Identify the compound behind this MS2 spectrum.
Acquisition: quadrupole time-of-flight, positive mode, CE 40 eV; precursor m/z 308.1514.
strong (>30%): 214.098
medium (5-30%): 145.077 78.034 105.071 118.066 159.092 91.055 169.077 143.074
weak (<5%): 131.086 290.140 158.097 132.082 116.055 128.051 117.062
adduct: [M+H]+
formula: C17H17N5O
smiles: Cc1ccc(-n2nc(C)c(C(=O)Nc3ccccn3)n2)c(C)c1
name: 2-(2,4-dimethylphenyl)-5-methyl-N-(pyridin-2-yl)-2H-1,2,3-triazole-4-carboxamide
